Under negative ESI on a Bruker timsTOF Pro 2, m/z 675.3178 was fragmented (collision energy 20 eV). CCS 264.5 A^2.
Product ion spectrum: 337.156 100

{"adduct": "[2M-H]-", "formula": "C20H22N2O3", "rdbe": "11"}
